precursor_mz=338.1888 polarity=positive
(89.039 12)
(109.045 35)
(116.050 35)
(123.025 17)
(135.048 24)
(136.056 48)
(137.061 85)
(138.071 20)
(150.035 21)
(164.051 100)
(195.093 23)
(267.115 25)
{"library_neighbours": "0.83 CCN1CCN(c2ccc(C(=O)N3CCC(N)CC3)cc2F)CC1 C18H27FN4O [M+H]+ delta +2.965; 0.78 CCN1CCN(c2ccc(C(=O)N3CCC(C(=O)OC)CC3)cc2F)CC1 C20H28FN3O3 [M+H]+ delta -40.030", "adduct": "[M+H]+", "formula": "C17H24FN3O3", "fragments": "267.115 C13H16FN2O3+, 164.051 C9H7FNO+, 136.056 C8H7FN+, 116.050 C8H6N+, 109.045 C7H6F+", "groups": "carboxylic acid, amide, tertiary amine, aniline nitrogen, benzene ring, piperazine, aryl fluoride", "smiles": "O=C(c1ccc(N2CCN(CC)CC2)c(F)c1)N(C)CCC(=O)O", "name": "3-{1-[4-(4-ethylpiperazin-1-yl)-3-fluorophenyl]-N-methylformamido}propanoic acid", "instrument": "Bruker timsTOF Pro 2", "collision_energy": "60 eV", "ccs": "191.7"}
